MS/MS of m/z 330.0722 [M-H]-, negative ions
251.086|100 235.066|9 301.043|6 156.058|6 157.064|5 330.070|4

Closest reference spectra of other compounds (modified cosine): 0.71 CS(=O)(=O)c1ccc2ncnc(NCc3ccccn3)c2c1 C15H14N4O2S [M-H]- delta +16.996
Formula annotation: C16H14FN3O2S
Neutral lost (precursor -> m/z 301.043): CH3N
Any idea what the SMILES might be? CS(=O)(=O)c1ccc2ncnc(NCc3ccc(F)cc3)c2c1
Which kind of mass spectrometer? Bruker timsTOF Pro 2
Which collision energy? 40 eV
CCS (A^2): 184.7
